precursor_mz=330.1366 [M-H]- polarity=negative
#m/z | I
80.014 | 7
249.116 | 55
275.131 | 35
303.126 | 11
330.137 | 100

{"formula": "C19H17N5O", "fragments": "303.126 C18H15N4O-, 249.116 C15H13N4-, 80.014 C4H2NO-", "smiles": "C#CCNC(=O)c1cc(C2CC2)nc2c1c(C)nn2-c1ccccn1", "instrument": "Bruker timsTOF Pro 2", "collision_energy": "20 eV", "ccs": "186.6"}
